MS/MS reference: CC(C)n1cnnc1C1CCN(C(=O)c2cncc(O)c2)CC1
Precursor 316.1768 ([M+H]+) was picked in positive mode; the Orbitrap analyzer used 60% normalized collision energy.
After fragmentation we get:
56.0493 4 C3H6N+
69.0331 14 C4H5O+
94.0284 76 C5H4NO+
98.0960 78
109.0393 8 C5H5N2O+
112.0389 90
122.0233 100 C6H4NO2+
124.0386 5 C6H6NO2+
151.0974 13 C7H11N4+
153.1130 26 C7H13N4+
161.0945 4 C9H11N3+
